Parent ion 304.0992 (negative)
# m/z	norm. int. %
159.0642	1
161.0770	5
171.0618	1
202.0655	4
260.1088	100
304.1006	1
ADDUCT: [M-H]-
NEUTRAL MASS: 305.1063
CANDIDATE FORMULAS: C16H16FNO4 (+0.5 ppm), C10H20N5O2PS (-3.5 ppm), C9H13F2N7O3 (+5.5 ppm), C9H21F2N3O2S2 (+7.1 ppm), C6H15ClF3N9 (-8.6 ppm); 45 CHNOPSFCl formulas within 10 ppm
FORMULA: C16H16FNO4
NEUTRAL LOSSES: CO2 (carbon dioxide) to 260.1088
NAME: 5-{ethyl[1-(4-fluorophenyl)ethyl]carbamoyl}furan-3-carboxylic acid
SMILES: CCN(C(=O)c1cc(C(=O)O)co1)C(C)c1ccc(F)cc1
INSTRUMENT: Bruker timsTOF Pro 2
COLLISION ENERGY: 20 eV
CCS: 196.2
